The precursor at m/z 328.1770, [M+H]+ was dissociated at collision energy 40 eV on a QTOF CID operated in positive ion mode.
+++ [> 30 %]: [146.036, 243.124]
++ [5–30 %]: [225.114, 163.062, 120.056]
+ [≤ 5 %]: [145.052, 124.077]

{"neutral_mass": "327.1695", "precursor_ion": "C17H22N5O2+", "fragments": "243.124 C13H15N4O+, 225.114 C13H13N4+, 163.062 C7H7N4O+, 146.036 C7H4N3O+, 120.056 C6H6N3+", "formula": "C17H21N5O2", "rdbe": "10", "groups": "amide, imidazole, pyrimidine", "smiles": "n12cccnc1nc(C(=O)NC1(C(=O)NCC=C)CCCCC1)c2", "name": "N-{1-[(prop-2-en-1-yl)carbamoyl]cyclohexyl}imidazo[1,2-a]pyrimidine-2-carboxamide"}
